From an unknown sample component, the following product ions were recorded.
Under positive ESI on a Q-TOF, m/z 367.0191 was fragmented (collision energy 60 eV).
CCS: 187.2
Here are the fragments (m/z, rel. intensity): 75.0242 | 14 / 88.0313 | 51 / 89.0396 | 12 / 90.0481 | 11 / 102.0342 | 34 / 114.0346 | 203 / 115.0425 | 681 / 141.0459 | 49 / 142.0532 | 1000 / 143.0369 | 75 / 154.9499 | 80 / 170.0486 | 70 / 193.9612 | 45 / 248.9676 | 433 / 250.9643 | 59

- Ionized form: [M+H]+
- What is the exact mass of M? 366.0116
- Assign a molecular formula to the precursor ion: C17H12BrN4O+
- Formula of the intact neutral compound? C17H11BrN4O
- In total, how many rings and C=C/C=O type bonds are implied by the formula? 14
- What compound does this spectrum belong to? 1-(3-bromophenyl)-N-(4-cyanophenyl)-1H-pyrazole-3-carboxamide
- Inferred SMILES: N#Cc1ccc(NC(=O)c2ccn(-c3cccc(Br)c3)n2)cc1
